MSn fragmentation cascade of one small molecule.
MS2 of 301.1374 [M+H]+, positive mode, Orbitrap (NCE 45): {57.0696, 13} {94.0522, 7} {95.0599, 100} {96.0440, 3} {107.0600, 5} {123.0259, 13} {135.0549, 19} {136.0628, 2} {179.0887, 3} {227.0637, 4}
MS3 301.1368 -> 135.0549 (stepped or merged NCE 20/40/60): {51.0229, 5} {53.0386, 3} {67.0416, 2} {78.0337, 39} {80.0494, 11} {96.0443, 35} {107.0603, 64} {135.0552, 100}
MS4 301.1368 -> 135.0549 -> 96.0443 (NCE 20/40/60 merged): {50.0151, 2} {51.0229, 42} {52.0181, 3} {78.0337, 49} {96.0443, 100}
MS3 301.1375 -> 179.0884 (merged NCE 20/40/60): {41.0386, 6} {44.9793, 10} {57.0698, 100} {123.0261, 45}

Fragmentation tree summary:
C17H21N2OS+ -(C10H14S)-> C7H7N2O+ -(C2HN)-> C5H6NO+
C17H21N2OS+ -(C6H6N2O)-> C11H15S+
1. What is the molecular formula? C17H20N2OS
2. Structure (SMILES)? CC(C)(C)c1ccc(SCC(=O)Nc2ccccn2)cc1
